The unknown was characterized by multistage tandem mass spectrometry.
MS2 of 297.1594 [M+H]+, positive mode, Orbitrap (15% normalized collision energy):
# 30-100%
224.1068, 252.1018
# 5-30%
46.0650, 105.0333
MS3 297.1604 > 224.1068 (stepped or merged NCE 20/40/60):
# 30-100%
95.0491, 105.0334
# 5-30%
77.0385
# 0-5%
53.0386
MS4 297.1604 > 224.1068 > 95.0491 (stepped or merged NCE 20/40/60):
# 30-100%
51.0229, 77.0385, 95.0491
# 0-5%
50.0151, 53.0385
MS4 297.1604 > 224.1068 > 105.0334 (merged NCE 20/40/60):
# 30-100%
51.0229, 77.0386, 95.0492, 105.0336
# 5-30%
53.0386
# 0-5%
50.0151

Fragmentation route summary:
C18H21N2O2+ -(C3H7NO)-> C15H14NO+ -(C8H9N)-> C7H5O+
{"formula": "C18H20N2O2", "smiles": "CCNC(=O)C(Cc1ccccc1)NC(=O)c1ccccc1"}
